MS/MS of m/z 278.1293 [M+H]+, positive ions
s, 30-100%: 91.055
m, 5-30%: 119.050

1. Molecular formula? C17H15N3O
2. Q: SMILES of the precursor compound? c1(-c2ccccc2)n[nH]cc1NC(=O)c1cccc(C)c1
3. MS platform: Bruker timsTOF Pro 2
4. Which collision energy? 60 eV
5. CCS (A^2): 173.1
